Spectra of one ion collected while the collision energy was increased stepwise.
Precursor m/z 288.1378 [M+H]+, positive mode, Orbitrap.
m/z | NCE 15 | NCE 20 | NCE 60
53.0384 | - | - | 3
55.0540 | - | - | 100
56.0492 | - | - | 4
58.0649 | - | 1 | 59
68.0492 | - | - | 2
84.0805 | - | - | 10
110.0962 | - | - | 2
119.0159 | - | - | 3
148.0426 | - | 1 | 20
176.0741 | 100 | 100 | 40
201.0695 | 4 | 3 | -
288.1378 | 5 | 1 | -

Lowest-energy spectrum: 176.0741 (C7H14NO2S+) on top. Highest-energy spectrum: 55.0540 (C4H7+) on top.
Note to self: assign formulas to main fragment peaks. 176.0741 C7H14NO2S+, 148.0426 C5H10NO2S+, 84.0805 C5H10N+, 58.0649 C3H8N+, 55.0540 C4H7+
Q: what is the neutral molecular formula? C12H21N3O3S
Top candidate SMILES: CCCc1nc(CN(CC)C2CCS(=O)(=O)C2)no1
